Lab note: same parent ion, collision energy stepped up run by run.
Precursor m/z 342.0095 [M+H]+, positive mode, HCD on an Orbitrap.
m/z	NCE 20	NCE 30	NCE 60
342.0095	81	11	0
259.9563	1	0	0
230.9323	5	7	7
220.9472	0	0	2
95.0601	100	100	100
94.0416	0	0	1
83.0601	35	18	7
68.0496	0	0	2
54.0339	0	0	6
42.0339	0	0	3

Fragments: 95.0601 C5H7N2+, 83.0601 C4H7N2+
Formula: C12H12IN3O
Smiles: Cn1cc(CNC(=O)c2cccc(I)c2)cn1
